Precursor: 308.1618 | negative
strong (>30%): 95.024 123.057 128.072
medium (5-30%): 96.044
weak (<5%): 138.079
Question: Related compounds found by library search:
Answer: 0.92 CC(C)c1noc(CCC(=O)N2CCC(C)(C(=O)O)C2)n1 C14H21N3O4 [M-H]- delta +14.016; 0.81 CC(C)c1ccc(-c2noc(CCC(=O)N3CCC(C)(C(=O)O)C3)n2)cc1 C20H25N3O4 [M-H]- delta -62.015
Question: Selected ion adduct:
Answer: [M-H]-
Question: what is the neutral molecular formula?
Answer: C15H23N3O4
Question: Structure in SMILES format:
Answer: CC1(C(=O)O)CCN(C(=O)CCc2nc(C(C)(C)C)no2)C1
Question: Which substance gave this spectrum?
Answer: 1-[3-(3-tert-butyl-1,2,4-oxadiazol-5-yl)propanoyl]-3-methylpyrrolidine-3-carboxylic acid
Question: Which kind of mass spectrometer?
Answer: Bruker timsTOF Pro 2
Question: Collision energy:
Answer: 60 eV
Question: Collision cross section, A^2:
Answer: 196.9
